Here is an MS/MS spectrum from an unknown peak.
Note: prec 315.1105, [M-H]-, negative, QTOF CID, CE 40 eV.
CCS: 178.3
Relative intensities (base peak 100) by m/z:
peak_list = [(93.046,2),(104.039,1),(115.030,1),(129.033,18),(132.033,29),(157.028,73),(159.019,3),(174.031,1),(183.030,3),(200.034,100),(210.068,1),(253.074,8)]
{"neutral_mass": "316.1172", "fragments": "253.074 C13H9N4O2-, 132.033 C7H4N2O-", "formula": "C15H16N4O4", "groups": "methoxy, benzene ring, imidazole", "smiles": "COC1(c2noc(-c3cccc4[nH]c(=O)[nH]c34)n2)CCOCC1", "name": "4-[3-(4-methoxyoxan-4-yl)-1,2,4-oxadiazol-5-yl]-2,3-dihydro-1H-1,3-benzodiazol-2-one"}
